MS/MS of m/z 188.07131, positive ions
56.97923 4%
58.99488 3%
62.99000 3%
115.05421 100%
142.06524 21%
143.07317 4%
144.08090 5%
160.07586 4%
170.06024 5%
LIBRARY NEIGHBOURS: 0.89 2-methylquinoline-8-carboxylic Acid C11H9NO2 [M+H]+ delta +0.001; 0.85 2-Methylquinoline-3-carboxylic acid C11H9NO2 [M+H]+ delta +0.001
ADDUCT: [M+H]+
FORMULA: C11H9NO2
SMILES: OC(=O)c1cnc2ccccc2c1C
INSTRUMENT: Orbitrap ID-X
COLLISION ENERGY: NCE 60
